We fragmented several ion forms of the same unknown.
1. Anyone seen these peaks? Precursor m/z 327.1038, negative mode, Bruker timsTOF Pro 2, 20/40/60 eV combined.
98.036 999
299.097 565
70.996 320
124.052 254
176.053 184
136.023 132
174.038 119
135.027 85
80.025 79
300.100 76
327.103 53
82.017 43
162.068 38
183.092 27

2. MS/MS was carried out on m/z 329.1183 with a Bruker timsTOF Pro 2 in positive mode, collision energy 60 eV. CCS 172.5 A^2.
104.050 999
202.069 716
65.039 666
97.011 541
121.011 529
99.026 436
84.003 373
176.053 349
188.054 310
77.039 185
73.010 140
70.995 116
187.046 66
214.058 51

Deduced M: 328.1111 from 327.1038 as [M-H]-, 328.1110 from 329.1183 as [M+H]+.
Proposed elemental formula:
C15H16N6OS
Which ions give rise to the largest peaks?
from the [M-H]- precursor, 176.053 C10H10NS-, 174.038 C10H8NS-
What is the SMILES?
Cc1nc(-c2ccccc2)sc1C(C)NC(=O)Cn1cnnn1
Give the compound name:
N-[1-(4-methyl-2-phenyl-1,3-thiazol-5-yl)ethyl]-2-(1H-1,2,3,4-tetrazol-1-yl)acetamide
